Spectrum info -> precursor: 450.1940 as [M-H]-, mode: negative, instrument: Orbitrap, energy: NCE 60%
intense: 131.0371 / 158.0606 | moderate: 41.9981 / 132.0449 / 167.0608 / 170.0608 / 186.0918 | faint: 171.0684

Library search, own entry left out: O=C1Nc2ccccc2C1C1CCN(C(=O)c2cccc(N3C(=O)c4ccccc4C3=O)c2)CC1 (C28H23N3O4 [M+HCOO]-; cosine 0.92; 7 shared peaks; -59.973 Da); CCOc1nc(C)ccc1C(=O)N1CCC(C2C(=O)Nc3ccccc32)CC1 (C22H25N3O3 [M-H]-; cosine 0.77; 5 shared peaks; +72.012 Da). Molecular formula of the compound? C27H25N5O2. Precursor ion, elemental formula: C27H24N5O2-. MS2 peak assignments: 186.0918 C12H12NO-; 158.0606 C10H8NO-; 132.0449 C8H6NO-. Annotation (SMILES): c1(C(=O)N2CCC(C3C(=O)Nc4ccccc43)CC2)ccc2c(C)nn(-c3ccccc3)c2n1.
